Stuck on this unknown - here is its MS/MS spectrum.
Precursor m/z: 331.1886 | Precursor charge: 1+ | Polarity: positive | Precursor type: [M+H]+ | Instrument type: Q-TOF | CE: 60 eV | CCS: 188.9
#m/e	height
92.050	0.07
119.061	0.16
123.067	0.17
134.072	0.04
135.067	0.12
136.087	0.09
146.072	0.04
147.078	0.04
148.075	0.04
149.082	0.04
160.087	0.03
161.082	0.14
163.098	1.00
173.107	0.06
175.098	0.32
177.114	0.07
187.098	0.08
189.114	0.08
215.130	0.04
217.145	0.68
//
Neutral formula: C16H22N6O2. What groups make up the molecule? alcohol; aniline nitrogen; pyrrolidine; pyrazole; pyrimidine. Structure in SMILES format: Cn1cc(OC2CN(c3cc(NCC4CC4)ncn3)CC2O)cn1.
